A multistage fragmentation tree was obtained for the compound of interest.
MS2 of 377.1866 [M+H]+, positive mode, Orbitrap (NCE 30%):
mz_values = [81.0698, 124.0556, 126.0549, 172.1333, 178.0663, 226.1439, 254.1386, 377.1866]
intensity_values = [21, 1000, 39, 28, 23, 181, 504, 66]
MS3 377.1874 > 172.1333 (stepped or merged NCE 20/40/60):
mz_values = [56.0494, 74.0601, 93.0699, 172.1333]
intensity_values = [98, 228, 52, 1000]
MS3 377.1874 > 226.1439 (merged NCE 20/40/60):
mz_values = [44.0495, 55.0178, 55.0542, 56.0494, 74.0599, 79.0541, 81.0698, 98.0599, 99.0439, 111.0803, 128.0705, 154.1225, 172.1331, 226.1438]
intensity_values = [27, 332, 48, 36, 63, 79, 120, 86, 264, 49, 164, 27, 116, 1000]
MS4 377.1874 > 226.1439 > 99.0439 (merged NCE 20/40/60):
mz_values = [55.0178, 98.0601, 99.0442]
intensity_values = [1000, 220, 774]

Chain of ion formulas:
C20H26FN2O4+ -(C11H8FNO2)-> C9H18NO2+
C20H26FN2O4+ -(C8H6FNO)-> C12H20NO3+ -(C7H13NO)-> C5H7O2+
FORMULA: C20H25FN2O4
SMILES: O=C(C1CC(=O)N(c2ccc(F)cc2)C1)N1CCOCC2(CCOCC2)C1
